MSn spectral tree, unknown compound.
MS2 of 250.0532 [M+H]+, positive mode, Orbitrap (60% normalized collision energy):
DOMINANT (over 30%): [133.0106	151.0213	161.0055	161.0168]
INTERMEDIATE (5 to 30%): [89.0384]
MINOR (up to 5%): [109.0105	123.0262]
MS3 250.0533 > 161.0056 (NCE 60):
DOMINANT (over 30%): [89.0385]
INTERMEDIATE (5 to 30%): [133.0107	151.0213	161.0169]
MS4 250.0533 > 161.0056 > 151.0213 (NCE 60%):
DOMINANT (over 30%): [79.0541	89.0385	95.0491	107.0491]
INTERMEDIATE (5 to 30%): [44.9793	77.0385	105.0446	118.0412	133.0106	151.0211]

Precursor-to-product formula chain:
C12H12NO3S+ -(C3H7NO2)-> C9H5OS+
FORMULA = C12H11NO3S
SMILES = CC(NC(=O)c1ccc2sccc2c1)C(=O)O
